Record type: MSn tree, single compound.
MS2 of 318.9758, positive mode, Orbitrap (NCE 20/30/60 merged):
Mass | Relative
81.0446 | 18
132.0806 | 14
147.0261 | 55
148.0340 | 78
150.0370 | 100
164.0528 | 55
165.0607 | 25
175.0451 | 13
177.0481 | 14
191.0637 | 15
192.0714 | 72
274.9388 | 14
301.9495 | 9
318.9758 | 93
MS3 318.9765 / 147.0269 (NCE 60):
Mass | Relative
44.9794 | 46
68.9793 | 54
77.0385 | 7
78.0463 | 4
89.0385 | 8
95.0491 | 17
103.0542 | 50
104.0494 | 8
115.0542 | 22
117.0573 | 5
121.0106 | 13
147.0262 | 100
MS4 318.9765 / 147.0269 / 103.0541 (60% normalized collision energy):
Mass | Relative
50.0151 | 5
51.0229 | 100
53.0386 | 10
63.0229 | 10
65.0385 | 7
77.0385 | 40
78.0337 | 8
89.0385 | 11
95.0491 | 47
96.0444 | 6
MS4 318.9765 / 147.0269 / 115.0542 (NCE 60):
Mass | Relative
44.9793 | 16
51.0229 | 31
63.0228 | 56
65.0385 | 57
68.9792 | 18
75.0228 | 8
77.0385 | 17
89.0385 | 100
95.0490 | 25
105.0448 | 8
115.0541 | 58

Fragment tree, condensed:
C10H12IN2S+, minus CH5IN2 gives C9H7S+, minus CS gives C8H7+
C10H12IN2S+, minus CH5IN2 gives C9H7S+, minus S gives C9H7+
adduct	[M+H]+
formula	C10H11IN2S
smiles	C1(c2c(C)sc(C)c2I)C=CNC=N1
